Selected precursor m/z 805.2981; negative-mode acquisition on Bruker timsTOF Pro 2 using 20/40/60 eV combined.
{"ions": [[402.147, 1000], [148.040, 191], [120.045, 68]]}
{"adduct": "[2M-H]-", "formula": "C23H21N3O4", "rdbe": "15", "smiles": "c12ccccc1n(CC(=O)NCc1ccc(Oc3cc(C)ccc3C)nc1)c(=O)o2"}
